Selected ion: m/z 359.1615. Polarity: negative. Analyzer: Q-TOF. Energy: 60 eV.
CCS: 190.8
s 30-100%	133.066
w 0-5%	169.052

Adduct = [M+HCOO]-
Formula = C18H22N2O3
Rdbe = 9
Smiles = Cc1c(C(C)NC(=O)NC2C=CC(CO)C2)oc2ccccc12
